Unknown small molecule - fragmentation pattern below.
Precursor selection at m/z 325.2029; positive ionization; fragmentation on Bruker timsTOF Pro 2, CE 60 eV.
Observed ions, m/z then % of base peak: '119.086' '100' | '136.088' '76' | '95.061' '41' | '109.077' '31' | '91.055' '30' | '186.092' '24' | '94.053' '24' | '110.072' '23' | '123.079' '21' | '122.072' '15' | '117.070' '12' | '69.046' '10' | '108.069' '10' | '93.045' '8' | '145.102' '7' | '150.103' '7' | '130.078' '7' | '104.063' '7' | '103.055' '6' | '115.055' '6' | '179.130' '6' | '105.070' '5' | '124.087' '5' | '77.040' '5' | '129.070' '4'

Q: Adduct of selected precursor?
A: [M+H]+
Q: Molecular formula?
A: C19H24N4O
Q: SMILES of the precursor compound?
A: Cc1ccc(C)c(CC(=O)N2CCN(c3ccnc(C)n3)CC2)c1
Q: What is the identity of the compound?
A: 2-(2,5-dimethylphenyl)-1-[4-(2-methylpyrimidin-4-yl)piperazin-1-yl]ethan-1-one
